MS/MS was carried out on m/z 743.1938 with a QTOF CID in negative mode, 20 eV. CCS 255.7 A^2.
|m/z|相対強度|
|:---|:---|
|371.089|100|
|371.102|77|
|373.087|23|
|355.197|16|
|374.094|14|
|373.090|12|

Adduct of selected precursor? [2M-H]-
Chemical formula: C18H17ClN4O3
